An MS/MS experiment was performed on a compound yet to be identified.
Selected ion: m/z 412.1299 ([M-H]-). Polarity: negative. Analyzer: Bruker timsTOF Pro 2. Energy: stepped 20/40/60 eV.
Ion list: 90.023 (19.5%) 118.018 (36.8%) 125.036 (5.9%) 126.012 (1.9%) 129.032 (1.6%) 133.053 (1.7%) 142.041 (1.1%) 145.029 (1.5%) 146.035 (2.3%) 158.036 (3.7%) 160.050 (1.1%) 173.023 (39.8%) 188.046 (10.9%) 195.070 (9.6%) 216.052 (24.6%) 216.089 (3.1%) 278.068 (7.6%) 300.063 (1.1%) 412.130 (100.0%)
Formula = C19H20ClN7O2
Smiles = Cn1nnc2cc(C(=O)NCC(=O)N3CCN(c4ccc(Cl)cc4)CC3)cnc21
